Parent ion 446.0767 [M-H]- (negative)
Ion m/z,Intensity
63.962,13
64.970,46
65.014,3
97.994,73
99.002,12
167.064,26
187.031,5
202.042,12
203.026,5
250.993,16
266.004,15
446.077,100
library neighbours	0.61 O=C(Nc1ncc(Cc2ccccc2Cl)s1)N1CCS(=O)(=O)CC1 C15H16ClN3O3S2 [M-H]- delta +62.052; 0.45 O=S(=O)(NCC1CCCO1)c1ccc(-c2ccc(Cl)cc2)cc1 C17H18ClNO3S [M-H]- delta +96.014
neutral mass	447.0842
formula	C21H22ClN3O2S2
fragments	250.993 C12H8ClO2S-, 99.002 C3H3N2S-, 97.994 C3H2N2S-, 64.970 HO2S-, 63.962 O2S-
smiles	C1C(CNS(=O)(=O)c2cccc(-c3ccc(Cl)cc3)c2)CCCN1c1nccs1
instrument	Orbitrap ID-X
collision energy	NCE 20/60 merged
